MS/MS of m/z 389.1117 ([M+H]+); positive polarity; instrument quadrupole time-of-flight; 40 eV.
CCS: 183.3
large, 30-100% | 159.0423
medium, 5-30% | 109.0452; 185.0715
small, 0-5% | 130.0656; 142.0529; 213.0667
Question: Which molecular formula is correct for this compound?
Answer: C20H15F3N2O3
Question: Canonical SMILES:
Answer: Cc1cc(=O)c(C(=O)OCc2ccccc2C(F)(F)F)nn1-c1ccccc1
Question: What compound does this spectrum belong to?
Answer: [2-(trifluoromethyl)phenyl]methyl 6-methyl-4-oxo-1-phenyl-1,4-dihydropyridazine-3-carboxylate
